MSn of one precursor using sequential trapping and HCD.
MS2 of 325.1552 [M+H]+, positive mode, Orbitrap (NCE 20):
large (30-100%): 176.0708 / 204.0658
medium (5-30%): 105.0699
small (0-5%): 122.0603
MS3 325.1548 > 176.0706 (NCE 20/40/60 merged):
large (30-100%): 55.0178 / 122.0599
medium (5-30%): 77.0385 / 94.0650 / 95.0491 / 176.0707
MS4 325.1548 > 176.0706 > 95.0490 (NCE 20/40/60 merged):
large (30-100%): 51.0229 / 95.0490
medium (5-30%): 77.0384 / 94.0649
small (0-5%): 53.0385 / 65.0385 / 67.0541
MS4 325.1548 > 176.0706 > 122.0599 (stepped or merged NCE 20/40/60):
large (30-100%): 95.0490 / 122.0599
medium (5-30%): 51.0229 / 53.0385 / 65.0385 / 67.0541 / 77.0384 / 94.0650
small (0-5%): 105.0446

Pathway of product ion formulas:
C19H21N2O3+ -(C9H11NO)-> C10H10NO2+ -(C4H3NO)-> C6H7O+
C19H21N2O3+ -(C9H11NO)-> C10H10NO2+ -(C3H2O)-> C7H8NO+
1. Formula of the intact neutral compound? C19H20N2O3
2. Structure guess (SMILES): c12ccccc1N(CC(=O)NC(C)c1ccccc1)C(=O)CCO2
